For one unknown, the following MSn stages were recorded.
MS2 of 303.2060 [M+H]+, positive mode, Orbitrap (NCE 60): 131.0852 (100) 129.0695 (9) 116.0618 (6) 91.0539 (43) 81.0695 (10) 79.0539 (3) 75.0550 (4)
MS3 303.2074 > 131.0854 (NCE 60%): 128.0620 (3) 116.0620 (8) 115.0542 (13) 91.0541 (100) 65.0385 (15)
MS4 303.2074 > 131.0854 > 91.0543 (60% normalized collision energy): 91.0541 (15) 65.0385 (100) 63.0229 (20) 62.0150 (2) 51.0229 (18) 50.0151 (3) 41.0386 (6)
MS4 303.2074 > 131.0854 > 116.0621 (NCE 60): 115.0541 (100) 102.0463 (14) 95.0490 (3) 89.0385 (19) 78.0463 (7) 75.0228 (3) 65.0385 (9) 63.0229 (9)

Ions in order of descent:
C18H27N2O2+ -(C8H16N2O2)-> C10H11+ -(C3H4)-> C7H7+
C18H27N2O2+ -(C8H16N2O2)-> C10H11+ -(CH3)-> C9H8+
What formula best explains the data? C18H26N2O2. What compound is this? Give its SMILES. CN(C(=O)NC1CCC(O)CC1)C1CCc2ccccc2C1. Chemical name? 3-methyl-1-[(1r,4r)-4-hydroxycyclohexyl]-3-(1,2,3,4-tetrahydronaphthalen-2-yl)urea.
